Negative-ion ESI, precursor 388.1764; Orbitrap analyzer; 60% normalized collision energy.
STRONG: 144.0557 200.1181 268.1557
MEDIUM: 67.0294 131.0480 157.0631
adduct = [M-H]-
neutral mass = 389.1852
formula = C22H23N5O2
smiles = O=C(O)c1cccc(Nc2ccnc(Nc3ccc(N4CCCCC4)cc3)n2)c1
